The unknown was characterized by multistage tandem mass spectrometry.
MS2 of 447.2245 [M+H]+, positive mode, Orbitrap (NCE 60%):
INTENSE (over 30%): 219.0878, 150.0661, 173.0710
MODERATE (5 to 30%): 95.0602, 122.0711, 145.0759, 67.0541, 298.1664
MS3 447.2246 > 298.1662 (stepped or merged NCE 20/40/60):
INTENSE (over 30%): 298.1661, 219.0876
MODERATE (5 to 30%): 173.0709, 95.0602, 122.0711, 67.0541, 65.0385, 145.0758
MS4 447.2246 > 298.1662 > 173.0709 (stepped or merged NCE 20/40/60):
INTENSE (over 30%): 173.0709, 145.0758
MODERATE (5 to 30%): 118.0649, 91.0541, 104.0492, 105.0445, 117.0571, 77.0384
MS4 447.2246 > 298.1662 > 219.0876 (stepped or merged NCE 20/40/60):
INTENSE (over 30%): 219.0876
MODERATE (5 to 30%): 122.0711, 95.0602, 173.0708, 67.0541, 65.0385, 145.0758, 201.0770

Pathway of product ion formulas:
C23H27N8O2+ -(C7H7N3O)-> C16H20N5O+ -(C6H11N3)-> C10H9N2O+
Q: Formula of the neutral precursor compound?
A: C23H26N8O2
Q: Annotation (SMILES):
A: Cc1cn2nc(OCC3CCN(C(=O)c4ccc(-n5nc(C)cc5C)nn4)CC3)ccc2n1
